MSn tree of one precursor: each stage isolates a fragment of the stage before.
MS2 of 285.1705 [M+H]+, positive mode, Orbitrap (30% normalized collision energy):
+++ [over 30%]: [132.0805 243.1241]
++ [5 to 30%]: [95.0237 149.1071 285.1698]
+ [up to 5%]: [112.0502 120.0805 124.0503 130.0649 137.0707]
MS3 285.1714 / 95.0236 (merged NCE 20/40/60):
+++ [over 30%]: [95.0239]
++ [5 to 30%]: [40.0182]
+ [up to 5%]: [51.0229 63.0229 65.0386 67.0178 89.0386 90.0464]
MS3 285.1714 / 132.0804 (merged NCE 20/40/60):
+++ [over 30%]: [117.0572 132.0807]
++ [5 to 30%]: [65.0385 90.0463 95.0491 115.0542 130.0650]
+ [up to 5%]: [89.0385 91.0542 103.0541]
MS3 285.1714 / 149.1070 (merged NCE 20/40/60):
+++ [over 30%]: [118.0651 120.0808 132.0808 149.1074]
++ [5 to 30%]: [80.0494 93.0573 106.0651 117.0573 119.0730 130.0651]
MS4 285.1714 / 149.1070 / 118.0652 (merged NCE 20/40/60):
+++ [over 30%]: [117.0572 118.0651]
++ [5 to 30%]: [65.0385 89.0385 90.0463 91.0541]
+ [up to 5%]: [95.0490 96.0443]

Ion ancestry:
C16H21N4O+, minus C12H18N2 gives C4H3N2O+
C16H21N4O+, minus C7H11N3O gives C9H10N+
C16H21N4O+, minus C7H8N2O gives C9H13N2+, minus CH5N gives C8H8N+
{"formula": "C16H20N4O", "smiles": "CC(C)n1nccc1C(=O)N1CCCC1c1cccnc1"}
